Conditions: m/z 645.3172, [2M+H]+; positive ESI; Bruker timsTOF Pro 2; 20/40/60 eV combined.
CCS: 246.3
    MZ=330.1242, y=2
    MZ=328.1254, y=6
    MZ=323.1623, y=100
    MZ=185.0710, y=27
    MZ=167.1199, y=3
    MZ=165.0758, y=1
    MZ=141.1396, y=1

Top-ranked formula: C17H18N6O
What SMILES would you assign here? Cc1nn(-c2ccccc2)cc1C(=O)N1CCn2c(C)nnc2C1
State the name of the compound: 3-methyl-4-{3-methyl-5H,6H,7H,8H-[1,2,4]triazolo[4,3-a]pyrazine-7-carbonyl}-1-phenyl-1H-pyrazole
